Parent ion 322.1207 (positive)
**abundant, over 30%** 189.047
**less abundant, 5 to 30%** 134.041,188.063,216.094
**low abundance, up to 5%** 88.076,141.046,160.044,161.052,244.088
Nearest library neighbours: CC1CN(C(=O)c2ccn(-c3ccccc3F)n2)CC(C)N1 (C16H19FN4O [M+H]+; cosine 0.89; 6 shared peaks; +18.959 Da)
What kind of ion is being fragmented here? [M+H]+
Give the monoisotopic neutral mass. 321.1125
Which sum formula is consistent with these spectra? C15H16FN3O4
Assign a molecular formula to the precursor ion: C15H17FN3O4+
Which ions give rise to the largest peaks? 244.088 C13H11FN3O+, 216.094 C12H11FN3+, 189.047 C10H6FN2O+, 188.063 C10H7FN3+
Which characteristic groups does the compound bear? carboxylic acid; amide; methoxy; benzene ring; pyrazole; aryl fluoride
Write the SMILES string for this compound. COCC(C)(NC(=O)c1ccn(-c2cccc(F)c2)n1)C(=O)O
Instrument: Bruker timsTOF Pro 2
CE: 40 eV
CCS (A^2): 173.8
